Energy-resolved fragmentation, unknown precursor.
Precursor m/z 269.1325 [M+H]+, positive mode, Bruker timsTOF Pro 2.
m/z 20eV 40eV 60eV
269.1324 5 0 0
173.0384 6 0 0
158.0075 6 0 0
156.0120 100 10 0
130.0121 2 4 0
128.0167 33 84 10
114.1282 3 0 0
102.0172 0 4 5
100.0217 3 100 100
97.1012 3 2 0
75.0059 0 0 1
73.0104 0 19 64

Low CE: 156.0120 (C6H6NO2S+) most intense. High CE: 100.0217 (C4H6NS+) most intense.
Formula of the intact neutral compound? C13H20N2O2S. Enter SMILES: Cc1csc(=O)n1CC(=O)NC1CCCCCC1.
